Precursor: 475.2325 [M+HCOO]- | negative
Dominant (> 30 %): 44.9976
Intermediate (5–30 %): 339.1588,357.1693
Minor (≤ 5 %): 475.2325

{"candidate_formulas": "C22H26N10 (+0.2 ppm), C24H29F3N4 (-0.3 ppm), C18H31FN6O5 (+0.7 ppm), C25H34O6 (-2.9 ppm); 50 CHNOPSFCl formulas within 5 ppm", "formula": "C25H34O6", "fragments": "357.1693 C21H25O5-; 339.1588 C21H23O4-; 44.9976 CHO2-", "class": "Lipids and lipid-like molecules > Steroids and steroid derivatives > Hydroxysteroids", "smiles": "CCCC1OC2CC3C4CCC5=CC(=O)C=CC5(C)C4C(O)CC3(C)C2(C(=O)CO)O1", "name": "budesonide", "instrument": "Orbitrap ID-X", "collision_energy": "20% (normalized)"}
